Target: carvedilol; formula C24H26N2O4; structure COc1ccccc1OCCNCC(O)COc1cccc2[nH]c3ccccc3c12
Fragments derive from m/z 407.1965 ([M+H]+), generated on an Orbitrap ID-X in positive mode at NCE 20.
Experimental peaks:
mz | Rel. Int. | annotation
--- | --- | ---
100.0755 | 95 | C5H10NO+
180.1018 | 39 | C10H14NO2+
196.0754 | 27 | C13H10NO+
206.1173 | 41 | C12H16NO2+
222.0912 | 167 | C15H12NO+
224.1279 | 336 | C12H18NO3+
283.1439 | 278 | C17H19N2O2+
407.1964 | 1000 | C24H27N2O4+
